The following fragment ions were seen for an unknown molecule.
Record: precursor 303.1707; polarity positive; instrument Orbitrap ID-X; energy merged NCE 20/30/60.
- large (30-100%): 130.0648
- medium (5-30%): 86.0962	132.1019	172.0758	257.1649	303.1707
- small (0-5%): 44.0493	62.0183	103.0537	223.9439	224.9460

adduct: [M+H]+
neutral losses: CH2O2 (formic acid (or H2O + CO)) to 257.1649
formula: C17H22N2O3
smiles: CC(C)CC(NC(=O)CCn1ccc2ccccc21)C(=O)O
